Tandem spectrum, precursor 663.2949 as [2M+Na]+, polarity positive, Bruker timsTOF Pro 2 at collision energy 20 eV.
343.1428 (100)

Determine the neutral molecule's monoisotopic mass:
320.1525
Which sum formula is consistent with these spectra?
C20H20N2O2
Deduce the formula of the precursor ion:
C40H40N4NaO4+
Fragment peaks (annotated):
343.1428 C20H20N2NaO2+
